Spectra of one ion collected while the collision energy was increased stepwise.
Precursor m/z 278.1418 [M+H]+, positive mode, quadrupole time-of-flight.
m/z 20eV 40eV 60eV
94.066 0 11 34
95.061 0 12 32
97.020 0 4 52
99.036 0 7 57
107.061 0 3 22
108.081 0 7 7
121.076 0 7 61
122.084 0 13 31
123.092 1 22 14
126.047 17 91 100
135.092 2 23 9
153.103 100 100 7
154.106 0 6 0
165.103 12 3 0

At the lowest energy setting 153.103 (C8H13N2O+) is the base peak; at the highest, 126.047 (C5H5FN3+) is.
fragments: 165.103 C9H13N2O+; 153.103 C8H13N2O+; 135.092 C8H11N2+; 126.047 C5H5FN3+; 121.076 C7H9N2+; 107.061 C6H7N2+; 99.036 C4H4FN2+; 97.020 C4H2FN2+
formula: C13H16FN5O
smiles: Cn1cc(C2OCCC2CNc2ncc(F)cn2)cn1
name: rac-5-fluoro-N-{[(2R,3S)-2-(1-methyl-1H-pyrazol-4-yl)oxolan-3-yl]methyl}pyrimidin-2-amine
